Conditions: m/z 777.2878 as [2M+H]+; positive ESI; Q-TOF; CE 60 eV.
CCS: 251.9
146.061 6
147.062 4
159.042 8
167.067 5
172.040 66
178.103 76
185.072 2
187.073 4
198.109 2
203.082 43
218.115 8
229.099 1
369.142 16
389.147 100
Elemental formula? C21H19F3N2O2
Main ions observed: 389.147 C21H20F3N2O2+, 218.115 C11H15F3N+, 187.073 C10H10F3+, 178.103 C11H13FN+, 167.067 C10H9F2+
Connectivity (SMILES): CC(Cc1ccccc1C(F)(F)F)N(C)C(=O)c1c[nH]c(=O)c2ccccc12
Annotated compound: N-methyl-1-oxo-N-{1-[2-(trifluoromethyl)phenyl]propan-2-yl}-1,2-dihydroisoquinoline-4-carboxamide
